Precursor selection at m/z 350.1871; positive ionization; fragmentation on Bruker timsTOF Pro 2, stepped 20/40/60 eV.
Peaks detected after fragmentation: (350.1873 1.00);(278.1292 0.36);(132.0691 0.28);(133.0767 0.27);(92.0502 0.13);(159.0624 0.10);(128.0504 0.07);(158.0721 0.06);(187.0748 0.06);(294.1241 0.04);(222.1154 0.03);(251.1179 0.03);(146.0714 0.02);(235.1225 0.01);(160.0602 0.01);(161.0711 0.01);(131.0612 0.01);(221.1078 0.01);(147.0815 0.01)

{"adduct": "[M+H]+", "formula": "C21H23N3O2", "smiles": "Cc1ccc2ncc(C(=O)N3CC(c4ccccc4)OCC3(C)C)n2c1"}
